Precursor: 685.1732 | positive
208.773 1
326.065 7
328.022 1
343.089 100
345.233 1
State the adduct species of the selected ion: [2M+H]+. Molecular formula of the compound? C13H18N4O3S2. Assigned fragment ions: 343.089 C13H19N4O3S2+. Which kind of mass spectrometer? Bruker timsTOF Pro 2. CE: 20 eV. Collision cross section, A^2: 235.7.
